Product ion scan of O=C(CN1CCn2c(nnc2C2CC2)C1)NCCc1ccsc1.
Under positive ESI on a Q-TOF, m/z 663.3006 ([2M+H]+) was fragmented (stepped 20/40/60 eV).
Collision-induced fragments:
x:118.0656, ab:6; x:160.0764, ab:8; x:164.1053, ab:5; x:177.1140, ab:3, annotation:C9H13N4+; x:332.1546, ab:100, annotation:C16H22N5OS+
CCS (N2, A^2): 251.4
